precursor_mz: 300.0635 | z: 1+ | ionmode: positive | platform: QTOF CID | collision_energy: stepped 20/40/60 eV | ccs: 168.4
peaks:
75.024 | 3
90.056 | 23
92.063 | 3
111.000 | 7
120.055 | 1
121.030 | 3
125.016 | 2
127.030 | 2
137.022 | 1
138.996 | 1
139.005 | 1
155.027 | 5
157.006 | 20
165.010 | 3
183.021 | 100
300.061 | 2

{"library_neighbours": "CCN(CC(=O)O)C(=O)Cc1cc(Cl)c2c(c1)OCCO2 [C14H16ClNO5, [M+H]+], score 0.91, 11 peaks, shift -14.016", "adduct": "[M+H]+", "formula": "C13H14ClNO5", "fragments": "183.021 C9H8ClO2+; 157.006 C7H6ClO2+; 90.056 C3H8NO2+", "smiles": "CN(CC(=O)O)C(=O)Cc1cc(Cl)c2c(c1)OCCO2"}
